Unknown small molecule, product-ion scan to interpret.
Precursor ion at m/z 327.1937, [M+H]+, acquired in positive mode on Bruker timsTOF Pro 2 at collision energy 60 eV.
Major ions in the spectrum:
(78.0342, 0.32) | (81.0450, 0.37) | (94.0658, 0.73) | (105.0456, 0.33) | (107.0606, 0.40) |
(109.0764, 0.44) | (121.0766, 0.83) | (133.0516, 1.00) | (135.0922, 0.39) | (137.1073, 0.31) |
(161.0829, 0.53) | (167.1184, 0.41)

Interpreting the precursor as [M+H]+ gives M = 327.1937 - 1.0073, i.e. 326.1864 Da.
Within 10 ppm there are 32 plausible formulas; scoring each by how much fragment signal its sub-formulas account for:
C14H23FN6O2 -0.7 ppm, 100%
C15H27N4O2P -2.3 ppm, 100%
C17H22N6O +2.8 ppm, 100%
C16H26N2O5 +6.9 ppm, 75%
C14H26N6OS -7.5 ppm, 100%
Tie-break: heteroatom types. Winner C17H22N6O (+2.8 ppm, RDBE 10); runner-up C14H23FN6O2 needs more element kinds.
Diagnostic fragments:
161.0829 C8H9N4+, loss of C9H14N2O
133.0516 C6H5N4+, loss of C11H18N2O
121.0766 C7H9N2+, loss of C10H14N4O
109.0764 C6H9N2+, loss of C11H14N4O
94.0658 C6H8N+, loss of C11H15N5O
Structure: CCn1cc(C2OCCC2CNc2[nH]nc(C3CC3)c2C#N)cn1 (C17H22N6O).
